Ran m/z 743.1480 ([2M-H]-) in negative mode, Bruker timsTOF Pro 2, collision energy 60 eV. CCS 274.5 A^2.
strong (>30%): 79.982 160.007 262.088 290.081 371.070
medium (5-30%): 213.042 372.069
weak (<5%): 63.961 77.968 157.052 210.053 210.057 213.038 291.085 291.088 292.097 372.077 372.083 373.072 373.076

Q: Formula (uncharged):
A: C18H16N2O5S
Q: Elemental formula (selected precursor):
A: C36H31N4O10S2-
Q: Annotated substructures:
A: amide, sulfonamide, benzene ring, furan
Q: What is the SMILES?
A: Cc1oc(C(=O)Nc2ccc(Oc3ccccc3)cc2)cc1S(N)(=O)=O
